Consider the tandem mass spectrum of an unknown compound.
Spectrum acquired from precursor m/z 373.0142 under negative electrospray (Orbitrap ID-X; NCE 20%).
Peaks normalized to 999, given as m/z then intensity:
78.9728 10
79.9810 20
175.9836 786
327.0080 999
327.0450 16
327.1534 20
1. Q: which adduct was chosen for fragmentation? [M+HCOO]-
2. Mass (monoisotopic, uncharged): 328.0163
3. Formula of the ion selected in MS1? C11H12F3N2O5S2-
4. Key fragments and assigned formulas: 327.0080 C10H10F3N2O3S2-
5. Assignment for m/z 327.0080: C10H10F3N2O3S2-
6. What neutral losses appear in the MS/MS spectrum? CH2O2 (formic acid from the adduct) to 327.0080
7. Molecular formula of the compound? C10H11F3N2O3S2
8. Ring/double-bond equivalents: 5
9. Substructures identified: amide, sulfonamide, thiophene, trifluoromethyl
10. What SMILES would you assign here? NS(=O)(=O)c1ccc(CC(=O)NC2(C(F)(F)F)CC2)s1
